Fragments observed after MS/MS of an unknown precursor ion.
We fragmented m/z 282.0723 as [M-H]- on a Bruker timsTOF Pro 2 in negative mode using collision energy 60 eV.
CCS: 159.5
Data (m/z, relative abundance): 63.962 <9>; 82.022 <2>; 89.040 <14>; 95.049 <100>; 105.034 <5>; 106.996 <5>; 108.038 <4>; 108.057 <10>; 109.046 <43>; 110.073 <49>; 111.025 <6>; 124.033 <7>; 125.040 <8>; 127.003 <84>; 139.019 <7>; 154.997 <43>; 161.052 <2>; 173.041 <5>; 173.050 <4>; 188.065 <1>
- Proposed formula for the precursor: C12H13FN3O2S-
- Major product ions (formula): 127.003 C6H4FS-, 110.073 C5H8N3-, 109.046 C7H6F-
- Looking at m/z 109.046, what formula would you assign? C7H6F-
- Which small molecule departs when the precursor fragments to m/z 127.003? C6H9N3O2
- Top-ranked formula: C12H14FN3O2S
- Calc. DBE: 7
- Moieties: aniline nitrogen; sulfonamide; benzene ring; pyrazole; aryl fluoride
- Structure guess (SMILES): Cc1cc(NS(=O)(=O)c2cc(F)ccc2C)n(C)n1
